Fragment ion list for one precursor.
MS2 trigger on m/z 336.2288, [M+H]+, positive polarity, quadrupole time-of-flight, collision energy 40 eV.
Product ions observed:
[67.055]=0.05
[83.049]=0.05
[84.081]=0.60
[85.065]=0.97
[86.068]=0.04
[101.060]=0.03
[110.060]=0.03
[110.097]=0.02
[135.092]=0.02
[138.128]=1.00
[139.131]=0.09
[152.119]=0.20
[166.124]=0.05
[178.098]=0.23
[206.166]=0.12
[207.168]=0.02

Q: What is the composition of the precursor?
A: C18H30N3O3+
Q: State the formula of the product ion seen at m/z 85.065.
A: C5H9O+
Q: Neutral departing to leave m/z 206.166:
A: C6H10O3
Q: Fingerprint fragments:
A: 84.081 = tetrahydropyridinium (piperidine type)
Q: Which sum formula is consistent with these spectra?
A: C18H29N3O3
Q: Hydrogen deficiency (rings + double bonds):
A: 6
Q: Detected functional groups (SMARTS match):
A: amide; piperidine; pyrazole
Q: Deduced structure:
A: CC(C)C(OCC1CCCO1)C(=O)N1CCCC(n2cccn2)C1
